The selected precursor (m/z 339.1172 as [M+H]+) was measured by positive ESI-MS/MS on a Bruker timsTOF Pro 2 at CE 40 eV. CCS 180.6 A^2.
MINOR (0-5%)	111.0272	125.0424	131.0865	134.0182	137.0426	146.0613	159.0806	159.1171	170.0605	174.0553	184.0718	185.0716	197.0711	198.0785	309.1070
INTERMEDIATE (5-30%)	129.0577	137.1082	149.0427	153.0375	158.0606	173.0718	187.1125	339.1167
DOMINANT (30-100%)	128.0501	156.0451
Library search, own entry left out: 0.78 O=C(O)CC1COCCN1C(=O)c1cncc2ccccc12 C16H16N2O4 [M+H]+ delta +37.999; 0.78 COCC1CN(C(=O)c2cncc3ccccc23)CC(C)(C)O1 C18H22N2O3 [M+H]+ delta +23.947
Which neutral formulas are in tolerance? C19H18N2O2S (+3.0 ppm), C15H18N2O7 (-4.4 ppm), C8H15F5N6O3 (-7.9 ppm); 79 CHNOPSFCl formulas within 10 ppm
From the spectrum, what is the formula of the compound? C19H18N2O2S
Elemental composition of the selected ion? C19H19N2O2S+
What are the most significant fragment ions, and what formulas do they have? 185.0716 C11H9N2O+, 173.0718 C10H9N2O+, 158.0606 C10H8NO+, 156.0451 C10H6NO+, 153.0375 C8H9OS+, 149.0427 C9H9S+, 129.0577 C9H7N+, 128.0501 C9H6N+
Unsaturation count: 12
Any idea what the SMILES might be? c1cccc2ncc(C(=O)NCC3(C)OCCc4sccc43)cc12
